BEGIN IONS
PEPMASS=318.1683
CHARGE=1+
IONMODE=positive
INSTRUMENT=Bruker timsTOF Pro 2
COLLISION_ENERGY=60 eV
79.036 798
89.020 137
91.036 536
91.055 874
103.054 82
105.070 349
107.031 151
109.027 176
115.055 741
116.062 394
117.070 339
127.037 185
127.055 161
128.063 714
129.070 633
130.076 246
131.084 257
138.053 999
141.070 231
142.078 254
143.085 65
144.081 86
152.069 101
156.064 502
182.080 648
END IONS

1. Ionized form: [M+H]+
2. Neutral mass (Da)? 317.1603
3. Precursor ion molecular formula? C16H23F3NO2+
4. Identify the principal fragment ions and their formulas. 182.080 C7H11F3NO+; 138.053 C5H7F3N+; 129.070 C10H9+; 128.063 C10H8+; 115.055 C9H7+; 91.055 C7H7+; 91.036 C4H5F2+; 79.036 C3H5F2+
5. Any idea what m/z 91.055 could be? C7H7+
6. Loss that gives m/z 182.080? C9H12O
7. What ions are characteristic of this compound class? 91.055 = benzyl/tropylium
8. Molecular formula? C16H22F3NO2
9. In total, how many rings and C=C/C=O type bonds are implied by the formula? 5
10. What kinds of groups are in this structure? alcohol, tertiary amine, benzene ring, piperidine, trifluoromethyl
11. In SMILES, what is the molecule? CC(O)(CN1CCC(c2ccccc2CO)CC1)C(F)(F)F
12. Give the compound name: 1,1,1-trifluoro-3-{4-[2-(hydroxymethyl)phenyl]piperidin-1-yl}-2-methylpropan-2-ol
